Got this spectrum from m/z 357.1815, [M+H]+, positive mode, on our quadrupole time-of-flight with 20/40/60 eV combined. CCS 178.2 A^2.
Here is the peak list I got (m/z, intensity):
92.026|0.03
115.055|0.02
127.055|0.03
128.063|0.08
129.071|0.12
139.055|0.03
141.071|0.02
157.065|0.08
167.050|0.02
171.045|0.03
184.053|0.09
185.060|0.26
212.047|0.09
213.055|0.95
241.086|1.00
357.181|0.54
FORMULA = C20H24N2O4
SMILES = C1CN(C(=O)c2ccccc2Oc2ccccc2OCC)CC(CN)O1
NAME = 1-{4-[2-(2-ethoxyphenoxy)benzoyl]morpholin-2-yl}methanamine
